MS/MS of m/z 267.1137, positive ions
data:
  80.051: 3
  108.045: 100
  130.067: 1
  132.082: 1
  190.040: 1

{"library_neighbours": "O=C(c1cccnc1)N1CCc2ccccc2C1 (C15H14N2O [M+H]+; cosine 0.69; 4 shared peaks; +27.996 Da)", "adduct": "[M+H-NH3]+", "formula": "C16H17N3O2", "fragments": "108.045 C6H6NO+, 80.051 C5H6N+", "smiles": "Cc1[nH]ccc1C(=O)N1Cc2ccccc2CC1C(N)=O", "instrument": "Bruker timsTOF Pro 2", "collision_energy": "40 eV"}
